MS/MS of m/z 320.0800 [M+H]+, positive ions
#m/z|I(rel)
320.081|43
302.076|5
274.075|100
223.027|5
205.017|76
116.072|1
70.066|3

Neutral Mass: 319.0724
Formula: C15H14ClN3O3
Rdbe: 10
Smiles: O=C(O)C1CCCN1C(=O)c1cc(-c2ccccc2Cl)[nH]n1
Instrument: Bruker timsTOF Pro 2
Collision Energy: 20 eV
Ccs: 171.6
